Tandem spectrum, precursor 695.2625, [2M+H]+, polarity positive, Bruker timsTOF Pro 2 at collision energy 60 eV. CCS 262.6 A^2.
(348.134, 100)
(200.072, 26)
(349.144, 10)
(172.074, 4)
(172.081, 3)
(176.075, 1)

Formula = C20H17N3O3
Precursor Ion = C40H35N6O6+
Fragments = 348.134 C20H18N3O3+; 200.072 C12H10NO2+
Rdbe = 14
Smiles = COc1ccc2cc(C(=O)Nc3ccc4c(c3)C(=O)NC4)c(C)nc2c1
